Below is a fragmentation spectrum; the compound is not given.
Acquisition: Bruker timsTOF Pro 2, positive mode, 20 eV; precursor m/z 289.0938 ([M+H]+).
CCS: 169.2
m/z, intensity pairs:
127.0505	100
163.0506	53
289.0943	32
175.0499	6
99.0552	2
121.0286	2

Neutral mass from [M+H]+: 289.0938 - 1.0073 = 288.0865 Da.
Got 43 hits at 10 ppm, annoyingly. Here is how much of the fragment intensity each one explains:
C13H12N4O4 +2.3 ppm, 100%
C8H13ClN8O2 +5.3 ppm, 100%
C12H15F2N2O2P +9.0 ppm, 100%
C10H16N4O4S -9.4 ppm, 100%
Tie-break: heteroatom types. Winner C13H12N4O4 (+2.3 ppm, RDBE 10); runner-up C8H13ClN8O2 needs more element kinds.
Fragment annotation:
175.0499 C9H7N2O2+, loss of C4H6N2O2
163.0506 C8H7N2O2+, loss of C5H6N2O2
127.0505 C5H7N2O2+, loss of C8H6N2O2
In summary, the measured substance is O=C(COc1ccc(-c2nnco2)cc1)N1CCNC1=O, of composition C13H12N4O4.
